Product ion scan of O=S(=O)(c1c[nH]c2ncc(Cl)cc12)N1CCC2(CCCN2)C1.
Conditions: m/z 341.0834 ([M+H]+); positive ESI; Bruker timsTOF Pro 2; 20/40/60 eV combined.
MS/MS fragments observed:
strong (>30%): 110.097 [C7H12N+] 167.001 341.084 [C14H18ClN4O2S+]
medium (5-30%): 82.066 [C5H8N+] 96.082 [C6H10N+] 108.081 [C7H10N+] 109.089 [C7H11N+] 151.006 [C7H4ClN2+] 189.070 [C7H13N2O2S+] 214.968 [C7H4ClN2O2S+]
weak (<5%): 111.996 123.995
